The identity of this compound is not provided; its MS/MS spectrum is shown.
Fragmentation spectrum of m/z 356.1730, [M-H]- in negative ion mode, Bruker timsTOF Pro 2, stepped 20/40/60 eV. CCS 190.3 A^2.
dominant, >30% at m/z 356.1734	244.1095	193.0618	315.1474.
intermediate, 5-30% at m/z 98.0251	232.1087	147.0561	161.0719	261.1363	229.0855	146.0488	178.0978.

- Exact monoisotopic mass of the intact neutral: 357.1801
- Annotated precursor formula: C18H22N5O3-
- Assigned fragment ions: 315.1474 C16H19N4O3-; 261.1363 C13H17N4O2-; 244.1095 C13H14N3O2-; 232.1087 C12H14N3O2-; 193.0618 C9H9N2O3-; 161.0719 C9H9N2O-; 147.0561 C8H7N2O-; 98.0251 C4H4NO2-
- Label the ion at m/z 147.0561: C8H7N2O-
- Loss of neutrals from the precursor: C2H3N (acetonitrile) to 315.1474
- What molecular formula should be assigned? C18H23N5O3
- Rings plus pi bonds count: 10
- Functional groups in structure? amide, lactam, pyrazole
- What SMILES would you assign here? Cc1cc(CNC(=O)C2CC(=O)N(C3CC3)C2c2cnn(C)c2C)on1
